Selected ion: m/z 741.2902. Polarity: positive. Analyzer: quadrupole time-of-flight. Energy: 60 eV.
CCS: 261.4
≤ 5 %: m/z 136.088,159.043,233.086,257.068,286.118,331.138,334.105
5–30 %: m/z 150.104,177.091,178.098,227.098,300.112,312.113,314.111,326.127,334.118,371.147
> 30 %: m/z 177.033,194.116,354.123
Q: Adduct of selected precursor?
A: [2M+H]+
Q: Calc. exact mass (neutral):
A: 370.1417
Q: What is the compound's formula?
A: C17H18F4N4O
Q: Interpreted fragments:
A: 326.127 C16H16F4N3+; 300.112 C14H14F4N3+; 227.098 C14H12FN2+
Q: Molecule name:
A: (5R,6S)-5-({[2-fluoro-5-(trifluoromethyl)phenyl]methyl}amino)-6-(1-methyl-1H-pyrazol-4-yl)piperidin-2-one
Q: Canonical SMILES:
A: Cn1cc(C2NC(=O)CCC2NCc2cc(C(F)(F)F)ccc2F)cn1
